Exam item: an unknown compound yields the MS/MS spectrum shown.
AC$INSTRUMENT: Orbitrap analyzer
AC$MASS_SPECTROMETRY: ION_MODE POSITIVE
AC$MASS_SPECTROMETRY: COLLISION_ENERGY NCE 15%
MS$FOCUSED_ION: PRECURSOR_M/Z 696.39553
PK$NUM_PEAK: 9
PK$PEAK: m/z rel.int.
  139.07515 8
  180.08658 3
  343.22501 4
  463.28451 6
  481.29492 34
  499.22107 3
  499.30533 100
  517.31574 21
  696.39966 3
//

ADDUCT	[M+NH4]+
PRECURSOR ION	C36H58NO12+
FORMULA	C36H54O12
CLASS	Steroids and steroid derivatives / Steroidal glycosides
GROUPS	ketone; alcohol; glycoside; steroid-type tetracycle
NAME	arvenin III
SMILES	CC(C)(O)C=CC(=O)C(C)(O)C1C(O)CC2(C)C3CC=C4C(CC(OC5OC(CO)C(O)C(O)C5O)C(=O)C4(C)C)C3(C)C(=O)CC12C
REPORTED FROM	Picrorhiza kurrooa, Bryonia cretica
